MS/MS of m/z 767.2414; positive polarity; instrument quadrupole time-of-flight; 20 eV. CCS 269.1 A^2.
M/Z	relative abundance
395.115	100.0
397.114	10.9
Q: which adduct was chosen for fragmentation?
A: [2M+Na]+
Q: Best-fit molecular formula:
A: C18H20N4O3S
Q: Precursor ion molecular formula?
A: C36H40N8NaO6S2+
Q: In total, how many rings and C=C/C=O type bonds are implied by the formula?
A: 11
